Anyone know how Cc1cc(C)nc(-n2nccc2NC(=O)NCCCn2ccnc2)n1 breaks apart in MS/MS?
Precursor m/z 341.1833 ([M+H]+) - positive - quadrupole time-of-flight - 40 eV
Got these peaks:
- Tall (above 30% of base peak): 216.088
- Medium (5-30%): 107.061 / 136.087 / 152.082 / 190.109
- Short (below 5%): 123.079 / 160.087 / 164.118 / 173.082 / 202.109 / 273.146
Ion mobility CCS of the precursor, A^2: 175.2
